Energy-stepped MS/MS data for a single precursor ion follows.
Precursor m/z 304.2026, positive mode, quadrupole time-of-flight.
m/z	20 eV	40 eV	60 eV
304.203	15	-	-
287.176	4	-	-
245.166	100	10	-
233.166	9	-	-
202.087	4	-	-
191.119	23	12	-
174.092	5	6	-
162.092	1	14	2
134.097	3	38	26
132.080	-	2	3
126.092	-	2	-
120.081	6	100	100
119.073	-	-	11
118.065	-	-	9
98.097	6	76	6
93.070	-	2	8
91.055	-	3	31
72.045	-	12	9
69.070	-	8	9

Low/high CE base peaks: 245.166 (C15H21N2O+) / 120.081 (C8H10N+).
Question: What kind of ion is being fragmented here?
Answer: [M+H]+
Question: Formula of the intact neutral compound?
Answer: C17H25N3O2
Question: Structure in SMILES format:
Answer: C(CN(CC(=O)NCC1CCC1)c1cccc(C)c1)C(N)=O
